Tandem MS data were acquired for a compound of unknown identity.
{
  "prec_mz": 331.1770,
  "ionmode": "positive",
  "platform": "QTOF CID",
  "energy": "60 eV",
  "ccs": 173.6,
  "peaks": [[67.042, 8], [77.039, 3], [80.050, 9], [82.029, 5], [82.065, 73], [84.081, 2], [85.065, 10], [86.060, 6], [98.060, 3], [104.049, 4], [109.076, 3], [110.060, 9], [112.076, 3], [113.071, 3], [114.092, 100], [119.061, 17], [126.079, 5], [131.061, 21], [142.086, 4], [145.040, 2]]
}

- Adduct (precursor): [M+H]+
- MolecularFormula: C17H22N4O3
- Substructures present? amide; methoxy; benzene ring; pyrrolidine; imidazole
- Report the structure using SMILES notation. COCC1(C(N)=O)CCCN1C(=O)CCn1cnc2ccccc21
- Assigned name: 1-[3-(1H-1,3-benzodiazol-1-yl)propanoyl]-2-(methoxymethyl)pyrrolidine-2-carboxamide
